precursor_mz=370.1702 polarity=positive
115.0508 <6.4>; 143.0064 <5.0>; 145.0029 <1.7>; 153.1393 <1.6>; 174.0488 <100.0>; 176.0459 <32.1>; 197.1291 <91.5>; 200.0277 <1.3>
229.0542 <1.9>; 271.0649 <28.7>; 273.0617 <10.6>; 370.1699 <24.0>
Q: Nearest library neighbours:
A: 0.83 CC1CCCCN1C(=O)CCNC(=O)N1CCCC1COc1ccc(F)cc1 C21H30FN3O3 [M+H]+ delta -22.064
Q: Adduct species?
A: [M+H]+
Q: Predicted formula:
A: C18H25ClFN3O2
Q: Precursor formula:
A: C18H26ClFN3O2+
Q: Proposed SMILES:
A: C1CCCCC1NC(=O)CCNC(=O)N(C)Cc1c(F)cccc1Cl
Q: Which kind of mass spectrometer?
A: Bruker timsTOF Pro 2
Q: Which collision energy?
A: 20 eV
Q: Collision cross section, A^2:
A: 191.4
